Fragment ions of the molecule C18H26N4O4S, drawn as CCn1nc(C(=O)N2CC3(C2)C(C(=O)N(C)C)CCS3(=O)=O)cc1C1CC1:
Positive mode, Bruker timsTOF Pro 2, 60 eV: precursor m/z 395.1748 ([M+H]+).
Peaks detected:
masses = [77.0386, 80.0494, 81.0336, 93.0571, 94.0652, 108.0810, 109.0290, 122.0603, 122.0965, 135.0557, 163.0871, 167.1184]
heights = [13, 3, 3, 3, 6, 4, 6, 9, 3, 49, 100, 4]
